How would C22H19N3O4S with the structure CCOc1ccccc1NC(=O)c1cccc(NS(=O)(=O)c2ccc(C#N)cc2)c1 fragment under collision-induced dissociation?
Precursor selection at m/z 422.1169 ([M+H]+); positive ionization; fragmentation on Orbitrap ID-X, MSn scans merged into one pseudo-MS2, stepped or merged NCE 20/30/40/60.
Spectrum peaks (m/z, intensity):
strong (>30%): 91.0415 119.0364 285.0331
medium (5-30%): 63.0228 64.0306 92.0255 130.0398 150.0006 422.1173
weak (<5%): 90.0336 122.0057 165.9957
